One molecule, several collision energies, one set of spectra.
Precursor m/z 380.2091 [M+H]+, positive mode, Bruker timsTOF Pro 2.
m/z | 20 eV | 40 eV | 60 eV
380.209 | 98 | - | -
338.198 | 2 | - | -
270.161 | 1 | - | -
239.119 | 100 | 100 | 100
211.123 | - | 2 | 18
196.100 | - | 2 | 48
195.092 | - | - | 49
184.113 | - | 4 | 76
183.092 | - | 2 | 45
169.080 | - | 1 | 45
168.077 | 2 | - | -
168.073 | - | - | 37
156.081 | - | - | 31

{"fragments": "239.119 C15H15N2O+, 211.123 C14H15N2+, 196.100 C13H12N2+, 195.092 C13H11N2+, 183.092 C12H11N2+", "formula": "C21H25N5O2", "smiles": "Cc1ccc(-n2nc(C(=O)N(C)CCc3noc(C)n3)c3c2CCC3)c(C)c1"}
